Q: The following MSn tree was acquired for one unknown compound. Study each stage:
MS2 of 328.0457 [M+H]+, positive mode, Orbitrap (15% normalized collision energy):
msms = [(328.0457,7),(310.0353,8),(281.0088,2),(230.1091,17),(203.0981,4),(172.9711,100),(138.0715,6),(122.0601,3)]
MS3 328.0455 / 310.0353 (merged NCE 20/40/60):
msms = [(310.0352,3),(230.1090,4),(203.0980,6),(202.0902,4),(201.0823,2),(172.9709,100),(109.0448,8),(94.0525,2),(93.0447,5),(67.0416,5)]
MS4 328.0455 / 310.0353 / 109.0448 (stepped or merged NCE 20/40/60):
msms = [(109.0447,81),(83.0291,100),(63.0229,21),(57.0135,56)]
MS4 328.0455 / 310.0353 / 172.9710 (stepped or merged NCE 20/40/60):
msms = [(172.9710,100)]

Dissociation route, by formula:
C13H16BrFN3O+, minus H2O gives C13H14BrFN3+, minus C6H8BrN3 gives C7H6F+
C13H16BrFN3O+, minus H2O gives C13H14BrFN3+, minus C8H8FN gives C5H6BrN2+
FORMULA	C13H15BrFN3O
SMILES	Cn1ncc(Br)c1CNCC(O)c1ccccc1F
